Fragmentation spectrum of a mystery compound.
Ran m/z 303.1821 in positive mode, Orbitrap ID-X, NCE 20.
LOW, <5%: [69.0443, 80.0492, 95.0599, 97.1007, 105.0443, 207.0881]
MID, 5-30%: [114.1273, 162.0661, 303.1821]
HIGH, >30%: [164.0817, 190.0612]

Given [M+H]+, one obtains M = 303.1821 - 1.0073 = 302.1748 Da.
Only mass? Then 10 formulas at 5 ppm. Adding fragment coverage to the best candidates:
C9H22N10S -0.5 ppm, 41%
C11H25F3N4S -1.3 ppm, 51%
C16H22N4O2 +1.8 ppm, 93%
Anyone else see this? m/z 162.0661 fits C8H8N3O+ from C16H22N4O2 but nothing from C11H25F3N4S.
In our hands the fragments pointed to C16H22N4O2: +1.8 ppm, RDBE 8.
Can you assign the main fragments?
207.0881 C9H11N4O2+, loss of C7H12
190.0612 C9H8N3O2+, loss of C7H15N
164.0817 C8H10N3O+, loss of C8H13NO
162.0661 C8H8N3O+, loss of C8H15NO
114.1273 C7H16N+, loss of C9H7N3O2
Possible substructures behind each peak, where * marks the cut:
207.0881 *NC(=O)c1cccn1Cc1noc(C)n1
190.0612 *C(=O)c1cccn1Cc1noc(C)n1
164.0817 *c1cccn1Cc1noc(C)n1
162.0661 *c1cccn1Cc1noc(C)n1
It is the C16H22N4O2 compound drawn as Cc1nc(Cn2cccc2C(=O)NC2CCCCCC2)no1.
